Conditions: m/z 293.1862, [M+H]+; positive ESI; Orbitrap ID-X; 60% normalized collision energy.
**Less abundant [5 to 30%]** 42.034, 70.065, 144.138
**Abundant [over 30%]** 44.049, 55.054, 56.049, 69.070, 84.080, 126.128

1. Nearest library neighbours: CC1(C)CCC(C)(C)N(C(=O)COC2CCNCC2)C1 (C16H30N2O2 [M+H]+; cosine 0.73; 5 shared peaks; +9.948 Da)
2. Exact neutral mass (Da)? 292.1787
3. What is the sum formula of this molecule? C16H24N2O3
4. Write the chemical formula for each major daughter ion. 144.138 C8H18NO+; 126.128 C8H16N+; 84.080 C5H10N+; 70.065 C4H8N+; 69.070 C5H9+; 56.049 C3H6N+; 55.054 C4H7+; 44.049 C2H6N+
5. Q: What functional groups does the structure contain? alcohol, methoxy, urea, benzene ring, piperidine
6. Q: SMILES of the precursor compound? CCC1(CO)CCN(C(=O)Nc2cccc(OC)c2)CC1
